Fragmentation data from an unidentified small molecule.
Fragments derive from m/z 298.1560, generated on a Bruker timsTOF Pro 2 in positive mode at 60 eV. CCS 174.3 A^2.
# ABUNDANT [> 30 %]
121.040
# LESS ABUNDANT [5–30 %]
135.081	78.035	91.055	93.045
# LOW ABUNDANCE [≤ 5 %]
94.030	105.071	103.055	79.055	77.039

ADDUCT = [M+H]+
PRECURSOR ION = C17H20N3O2+
DIAGNOSTIC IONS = 91.055 = benzyl/tropylium
FORMULA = C17H19N3O2
RDBE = 10
SMILES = COc1ccc2c(c1)CCCN(C(=O)Nc1cccnc1)C2
